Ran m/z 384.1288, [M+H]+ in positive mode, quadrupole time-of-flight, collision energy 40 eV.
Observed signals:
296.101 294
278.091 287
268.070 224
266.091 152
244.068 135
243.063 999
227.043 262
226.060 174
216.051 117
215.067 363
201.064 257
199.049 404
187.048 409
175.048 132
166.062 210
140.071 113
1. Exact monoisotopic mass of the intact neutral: 383.1205
2. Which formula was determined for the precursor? C16H17F3N5O3+
3. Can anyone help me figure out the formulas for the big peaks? 227.043 C10H6F3N2O+; 201.064 C9H8F3N2+; 199.049 C9H6F3N2+; 187.048 C8H6F3N2+; 175.048 C7H6F3N2+
4. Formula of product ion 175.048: C7H6F3N2+
5. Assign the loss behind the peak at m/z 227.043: C6H11N3O2
6. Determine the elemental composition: C16H16F3N5O3
7. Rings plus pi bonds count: 10
8. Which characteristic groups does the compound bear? amide; benzene ring; trifluoromethyl
9. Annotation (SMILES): CC(=O)Nc1ccc(C(F)(F)F)cc1NC(=O)c1cn(C2CCOC2)nn1
